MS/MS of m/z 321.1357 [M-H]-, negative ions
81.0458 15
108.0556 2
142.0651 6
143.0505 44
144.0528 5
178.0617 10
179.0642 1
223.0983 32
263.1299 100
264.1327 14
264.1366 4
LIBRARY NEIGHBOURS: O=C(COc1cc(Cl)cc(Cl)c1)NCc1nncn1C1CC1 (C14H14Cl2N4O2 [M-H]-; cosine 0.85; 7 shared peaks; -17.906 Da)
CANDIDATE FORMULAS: C18H18N4O2 (0.0 ppm), C17H22O6 (+4.2 ppm), C8H21F3N6O2S (+9.6 ppm); 38 CHNOPSFCl formulas within 10 ppm
FORMULA: C18H18N4O2
GROUPS: amide, benzene ring
SMILES: O=C(COc1ccc2ccccc2c1)NCc1nncn1C1CC1
NAME: N-[(4-cyclopropyl-4H-1,2,4-triazol-3-yl)methyl]-2-(naphthalen-2-yloxy)acetamide
INSTRUMENT: Bruker timsTOF Pro 2
COLLISION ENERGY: 20 eV
CCS: 175.5
